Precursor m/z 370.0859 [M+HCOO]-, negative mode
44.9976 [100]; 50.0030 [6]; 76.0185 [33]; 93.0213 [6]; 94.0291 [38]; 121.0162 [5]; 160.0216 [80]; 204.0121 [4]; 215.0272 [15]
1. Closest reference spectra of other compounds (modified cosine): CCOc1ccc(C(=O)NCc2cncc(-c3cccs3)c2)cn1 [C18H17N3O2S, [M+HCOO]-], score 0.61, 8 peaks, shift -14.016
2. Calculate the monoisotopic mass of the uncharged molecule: 325.0885
3. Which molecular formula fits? C17H15N3O2S
4. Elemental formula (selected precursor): C18H16N3O4S-
5. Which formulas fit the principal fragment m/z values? 215.0272 C11H7N2OS-; 160.0216 C9H6NS-; 94.0291 C5H4NO-; 93.0213 C5H3NO-; 76.0185 C5H2N-
6. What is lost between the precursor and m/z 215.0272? C7H9NO3
7. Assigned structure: COc1ccc(C(=O)NCc2ccnc(-c3cccs3)c2)cn1
8. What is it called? 6-methoxy-N-((2-(thiophen-2-yl)pyridin-4-yl)methyl)nicotinamide
9. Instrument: Orbitrap ID-X
10. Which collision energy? NCE 60%
